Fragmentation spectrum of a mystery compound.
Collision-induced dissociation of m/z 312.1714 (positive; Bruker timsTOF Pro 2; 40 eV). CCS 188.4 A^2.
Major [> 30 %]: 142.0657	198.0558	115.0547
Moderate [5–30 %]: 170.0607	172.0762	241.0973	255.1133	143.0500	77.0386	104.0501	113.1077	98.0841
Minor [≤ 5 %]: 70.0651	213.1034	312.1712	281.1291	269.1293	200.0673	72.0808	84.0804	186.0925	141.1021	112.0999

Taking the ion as [M+H]+, the neutral mass is 312.1714 - 1.0073 = 311.1641 Da.
Tolerance 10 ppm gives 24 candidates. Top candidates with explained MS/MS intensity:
C11H21N9S +0.2 ppm, 81%
C18H21N3O2 +2.4 ppm, 99%
C8H19F2N9O2 +3.7 ppm, 95%
The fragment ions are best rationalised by C18H21N3O2 (delta +2.4 ppm, RDBE 10).
Key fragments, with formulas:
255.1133 C15H15N2O2+, loss of C3H7N
241.0973 C14H13N2O2+, loss of C4H9N
198.0558 C12H8NO2+, loss of C6H14N2
172.0762 C11H10NO+, loss of C7H12N2O
170.0607 C11H8NO+, loss of C7H14N2O
142.0657 C10H8N+, loss of C8H14N2O2
77.0386 C6H5+, loss of C12H17N3O2; phenyl
What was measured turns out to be CC1CN(C)CCN1C(=O)c1ccnc(Oc2ccccc2)c1, i.e. C18H21N3O2.
